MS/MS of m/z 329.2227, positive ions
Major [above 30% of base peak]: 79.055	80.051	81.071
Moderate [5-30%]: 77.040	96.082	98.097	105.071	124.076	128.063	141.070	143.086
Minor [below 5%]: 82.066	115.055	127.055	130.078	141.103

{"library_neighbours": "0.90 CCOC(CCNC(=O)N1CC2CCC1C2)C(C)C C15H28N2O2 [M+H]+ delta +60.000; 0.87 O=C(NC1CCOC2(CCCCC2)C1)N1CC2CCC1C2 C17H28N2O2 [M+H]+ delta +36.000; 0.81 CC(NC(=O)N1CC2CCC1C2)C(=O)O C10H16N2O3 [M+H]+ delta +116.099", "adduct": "[M+H]+", "neutral_mass": "328.2151", "candidate_formulas": "C20H28N2O2 (+1.1 ppm), C15H31F3N2S (-1.8 ppm), C10H26F2N8O2 (+2.3 ppm); 20 CHNOPSFCl formulas within 10 ppm", "formula": "C20H28N2O2", "groups": "urea, benzene ring, piperidine, pyrrolidine", "name": "N-{[4-(4-methylphenyl)oxan-4-yl]methyl}-2-azabicyclo[2.2.1]heptane-2-carboxamide", "smiles": "Cc1ccc(C2(CNC(=O)N3CC4CCC3C4)CCOCC2)cc1", "instrument": "Bruker timsTOF Pro 2", "collision_energy": "60 eV", "ccs": "181.1"}
